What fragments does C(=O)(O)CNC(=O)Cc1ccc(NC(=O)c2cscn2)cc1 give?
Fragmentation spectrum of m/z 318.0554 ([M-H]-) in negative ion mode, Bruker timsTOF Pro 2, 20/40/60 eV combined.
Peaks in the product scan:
74.0239 <100> 83.9903 <5> 158.0248 <16> 243.0226 <76> 274.0669 <3> 318.0542 <31>
